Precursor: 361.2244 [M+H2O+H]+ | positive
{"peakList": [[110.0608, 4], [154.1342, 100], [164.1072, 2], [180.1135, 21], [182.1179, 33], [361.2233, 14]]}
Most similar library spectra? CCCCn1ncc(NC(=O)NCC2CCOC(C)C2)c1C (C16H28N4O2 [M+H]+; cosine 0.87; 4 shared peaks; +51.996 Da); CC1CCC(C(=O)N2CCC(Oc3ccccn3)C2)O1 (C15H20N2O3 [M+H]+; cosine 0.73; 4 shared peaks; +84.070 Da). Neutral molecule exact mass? 342.2056. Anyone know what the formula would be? C19H26N4O2. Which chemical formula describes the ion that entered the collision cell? C19H29N4O3+. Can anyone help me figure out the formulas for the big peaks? 180.1135 C9H14N3O+, 154.1342 C8H16N3+. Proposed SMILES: CC(C)CCn1ccc(NC(=O)N2Cc3ccccc3OCC2C)n1. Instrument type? Bruker timsTOF Pro 2. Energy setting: 20 eV. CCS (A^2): 194.5.
